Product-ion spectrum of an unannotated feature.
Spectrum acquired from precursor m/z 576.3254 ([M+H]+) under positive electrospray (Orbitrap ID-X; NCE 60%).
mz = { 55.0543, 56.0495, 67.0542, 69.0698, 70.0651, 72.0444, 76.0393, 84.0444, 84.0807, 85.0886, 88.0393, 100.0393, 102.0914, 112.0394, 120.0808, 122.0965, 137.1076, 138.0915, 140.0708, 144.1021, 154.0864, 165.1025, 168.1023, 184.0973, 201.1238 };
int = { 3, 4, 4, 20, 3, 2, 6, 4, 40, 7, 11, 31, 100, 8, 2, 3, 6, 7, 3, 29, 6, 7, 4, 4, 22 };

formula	C25H45N5O10
smiles	CC(=O)N(O)CCCCCNC(=O)CCC(=O)N(O)CCCCCNC(=O)CCC(=O)N(O)CCCCC(=O)O
name	MFO-1
